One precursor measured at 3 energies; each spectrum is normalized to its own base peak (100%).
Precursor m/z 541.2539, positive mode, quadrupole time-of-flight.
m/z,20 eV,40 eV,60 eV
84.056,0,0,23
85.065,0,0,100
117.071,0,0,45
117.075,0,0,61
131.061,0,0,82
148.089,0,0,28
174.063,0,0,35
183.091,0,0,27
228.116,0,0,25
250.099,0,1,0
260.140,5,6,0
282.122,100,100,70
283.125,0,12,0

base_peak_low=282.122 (C14H17N3NaO2+); base_peak_high=85.065 (C5H9O+)
What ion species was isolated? [2M+Na]+. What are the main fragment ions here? 282.122 C14H17N3NaO2+, 228.116 C13H14N3O+, 148.089 C8H10N3+, 85.065 C5H9O+. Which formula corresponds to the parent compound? C14H17N3O2. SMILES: c1(-c2ncccc2CC)noc(C(OC)C2CC2)n1. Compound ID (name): 2-{5-[cyclopropyl(methoxy)methyl]-1,2,4-oxadiazol-3-yl}-3-ethylpyridine.
